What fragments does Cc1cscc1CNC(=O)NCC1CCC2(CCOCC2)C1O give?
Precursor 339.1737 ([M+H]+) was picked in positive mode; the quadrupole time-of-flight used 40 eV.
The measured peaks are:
intense:
111.027
moderate:
91.055,93.071,105.071,107.087,121.102,133.102,151.113,168.139,186.150
faint:
77.040,79.055,81.071,95.086,109.102
CCS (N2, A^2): 180.4
